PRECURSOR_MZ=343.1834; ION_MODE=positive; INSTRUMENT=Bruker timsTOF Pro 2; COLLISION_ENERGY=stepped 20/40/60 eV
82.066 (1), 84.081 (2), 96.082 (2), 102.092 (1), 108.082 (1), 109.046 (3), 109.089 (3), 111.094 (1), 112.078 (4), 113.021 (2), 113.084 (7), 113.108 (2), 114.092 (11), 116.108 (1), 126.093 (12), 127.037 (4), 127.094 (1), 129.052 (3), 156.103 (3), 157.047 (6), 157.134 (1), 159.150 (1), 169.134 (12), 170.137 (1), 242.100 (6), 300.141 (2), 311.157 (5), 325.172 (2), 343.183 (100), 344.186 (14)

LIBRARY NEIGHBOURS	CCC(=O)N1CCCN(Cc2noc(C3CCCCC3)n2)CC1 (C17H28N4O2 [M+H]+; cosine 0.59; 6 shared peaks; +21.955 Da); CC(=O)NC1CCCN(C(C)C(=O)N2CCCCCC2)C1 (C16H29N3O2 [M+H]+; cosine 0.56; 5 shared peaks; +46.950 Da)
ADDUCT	[M+H]+
NEUTRAL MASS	342.1755
CANDIDATE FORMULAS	C17H24F2N2O3 (+1.8 ppm), C10H27N6O5P (-5.6 ppm), C11H27ClN6O4 (-6.2 ppm), C14H28F2N2O3S (-8.0 ppm); 44 CHNOPSFCl formulas within 10 ppm
FORMULA	C17H24F2N2O3
NAME	2-(3,4-difluorophenoxy)-1-[4-(2-methoxyethyl)-1,4-diazepan-1-yl]propan-1-one
SMILES	COCCN1CCCN(C(=O)C(C)Oc2ccc(F)c(F)c2)CC1
